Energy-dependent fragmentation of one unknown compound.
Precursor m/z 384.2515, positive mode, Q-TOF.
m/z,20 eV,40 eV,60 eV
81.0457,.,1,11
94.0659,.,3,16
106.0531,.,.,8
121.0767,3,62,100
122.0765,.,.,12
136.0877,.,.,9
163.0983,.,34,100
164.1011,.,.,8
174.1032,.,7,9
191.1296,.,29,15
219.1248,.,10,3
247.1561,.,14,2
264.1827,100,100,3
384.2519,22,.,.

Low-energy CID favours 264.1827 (C13H22N5O+), whereas high-energy CID favours 163.0983 (C8H11N4+).
ADDUCT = [M+H]+
FORMULA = C20H29N7O
SMILES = Cc1nc(C(=O)N(C)C)nc(N2CCC(NC3CCCn4nccc43)C2)c1C
